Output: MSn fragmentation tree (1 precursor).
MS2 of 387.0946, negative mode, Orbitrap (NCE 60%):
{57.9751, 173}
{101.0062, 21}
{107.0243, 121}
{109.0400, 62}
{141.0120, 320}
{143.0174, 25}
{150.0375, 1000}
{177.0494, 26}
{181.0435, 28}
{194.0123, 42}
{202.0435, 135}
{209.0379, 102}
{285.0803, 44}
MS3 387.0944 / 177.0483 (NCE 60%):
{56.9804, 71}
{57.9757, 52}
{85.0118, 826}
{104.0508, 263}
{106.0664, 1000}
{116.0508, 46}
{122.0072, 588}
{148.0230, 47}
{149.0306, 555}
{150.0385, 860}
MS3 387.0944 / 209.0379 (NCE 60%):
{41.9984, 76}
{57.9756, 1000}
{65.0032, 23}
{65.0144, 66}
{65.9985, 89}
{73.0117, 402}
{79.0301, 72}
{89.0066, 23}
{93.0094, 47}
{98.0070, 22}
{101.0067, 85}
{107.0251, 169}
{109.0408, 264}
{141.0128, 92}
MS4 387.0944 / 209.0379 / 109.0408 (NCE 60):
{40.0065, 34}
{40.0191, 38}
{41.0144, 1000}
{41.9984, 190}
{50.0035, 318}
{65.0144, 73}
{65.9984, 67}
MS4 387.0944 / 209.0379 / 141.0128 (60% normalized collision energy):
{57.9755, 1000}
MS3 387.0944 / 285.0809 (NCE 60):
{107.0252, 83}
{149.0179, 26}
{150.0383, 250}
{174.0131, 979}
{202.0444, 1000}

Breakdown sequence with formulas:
C18H19N4O2S2-, minus C9H10N2O2S gives C9H9N2S-
C18H19N4O2S2-, minus C9H10N2S gives C9H9N2O2S-, minus C4H4OS gives C5H5N2O-
C18H19N4O2S2-, minus C9H10N2S gives C9H9N2O2S-, minus C4H4O gives C5H5N2OS-
1. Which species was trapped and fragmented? [M-H]-
2. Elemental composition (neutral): C18H20N4O2S2
3. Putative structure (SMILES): CCC(Sc1nc(=O)cc(C)[nH]1)C(=O)Nc1sc2c(c1C#N)CCCC2
